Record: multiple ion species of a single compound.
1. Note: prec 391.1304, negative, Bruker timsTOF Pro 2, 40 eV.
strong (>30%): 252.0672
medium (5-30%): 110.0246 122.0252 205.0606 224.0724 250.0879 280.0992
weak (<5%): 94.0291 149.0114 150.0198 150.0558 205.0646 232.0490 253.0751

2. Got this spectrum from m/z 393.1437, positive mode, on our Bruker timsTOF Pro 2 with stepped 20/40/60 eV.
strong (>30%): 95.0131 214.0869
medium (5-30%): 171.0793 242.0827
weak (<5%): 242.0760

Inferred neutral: 392.1377 from 391.1304 as [M-H]-, 392.1364 from 393.1437 as [M+H]+
FORMULA: C22H20N2O5
FRAGMENTS: from the [M+H]+ precursor, 242.0827 C14H12NO3+, 214.0869 C13H12NO2+, 95.0131 C5H3O2+
SMILES: O=C(NC(Cc1ccccc1)C(=O)Nc1ccc2c(c1)OCCO2)c1ccco1
NAME: (2S)-N-(2,3-dihydro-1,4-benzodioxin-6-yl)-2-[(furan-2-yl)formamido]-3-phenylpropanamide
